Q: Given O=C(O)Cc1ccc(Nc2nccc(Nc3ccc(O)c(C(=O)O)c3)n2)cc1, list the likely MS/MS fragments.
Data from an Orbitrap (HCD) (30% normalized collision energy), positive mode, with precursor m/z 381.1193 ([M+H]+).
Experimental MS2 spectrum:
335.114:22 <C18H15N4O3+> | 345.097:999 <C19H13N4O3+> | 363.108:936 <C19H15N4O4+> | 381.119:261 <C19H17N4O5+>.
